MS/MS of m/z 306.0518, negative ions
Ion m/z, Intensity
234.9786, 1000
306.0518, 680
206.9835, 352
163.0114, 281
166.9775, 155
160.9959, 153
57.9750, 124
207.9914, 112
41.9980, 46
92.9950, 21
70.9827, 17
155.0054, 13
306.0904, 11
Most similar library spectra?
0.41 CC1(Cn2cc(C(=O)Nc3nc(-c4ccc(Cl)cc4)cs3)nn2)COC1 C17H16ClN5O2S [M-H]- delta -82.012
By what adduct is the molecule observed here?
[M-H]-
What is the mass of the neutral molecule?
307.0602
Composition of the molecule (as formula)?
C11H12F3N3O2S
Any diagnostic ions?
41.9980 = cyanate
Structure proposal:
FC(F)(F)c1cc(=O)nc(SCC(=O)N2CCCC2)[nH]1
Instrument:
Orbitrap ID-X
CE:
NCE 20/30/60 merged
